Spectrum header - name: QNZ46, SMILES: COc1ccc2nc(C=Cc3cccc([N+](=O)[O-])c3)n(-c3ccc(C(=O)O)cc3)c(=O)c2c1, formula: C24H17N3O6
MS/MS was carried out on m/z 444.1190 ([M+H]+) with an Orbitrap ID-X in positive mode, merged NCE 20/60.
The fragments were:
LARGE: 444.1190
MEDIUM: 204.0810 354.1369 277.0979 295.0721 353.1290 205.0887 249.0776
